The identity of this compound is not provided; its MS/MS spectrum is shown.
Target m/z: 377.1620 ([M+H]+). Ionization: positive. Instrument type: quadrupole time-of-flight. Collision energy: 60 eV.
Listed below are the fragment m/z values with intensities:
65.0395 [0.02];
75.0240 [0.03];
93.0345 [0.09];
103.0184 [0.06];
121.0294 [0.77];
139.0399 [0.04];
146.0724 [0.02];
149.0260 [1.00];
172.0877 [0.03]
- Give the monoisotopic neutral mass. 376.1535
- Deduce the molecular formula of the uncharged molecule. C21H20N4O3
- Unsaturation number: 14
- Predicted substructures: carboxylic acid, amide, benzene ring, piperidine
- Structure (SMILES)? O=C(O)c1ccc(C(=O)N2CCC(c3nc(-c4ccccc4)n[nH]3)CC2)cc1
